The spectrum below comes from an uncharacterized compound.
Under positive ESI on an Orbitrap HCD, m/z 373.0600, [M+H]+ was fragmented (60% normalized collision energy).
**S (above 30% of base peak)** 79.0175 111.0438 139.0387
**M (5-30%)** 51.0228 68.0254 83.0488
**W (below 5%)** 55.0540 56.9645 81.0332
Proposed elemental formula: C16H12N4O5S
Structural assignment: COC(=O)c1ccc(CSc2n[nH]c(=O)c3cc(-c4ccco4)nn23)o1
Proposed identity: METHYL 5-({[2-(FURAN-2-YL)-4-OXO-4H,5H-PYRAZOLO[1,5-D][1,2,4]TRIAZIN-7-YL]SULFANYL}METHYL)FURAN-2-CARBOXYLATE
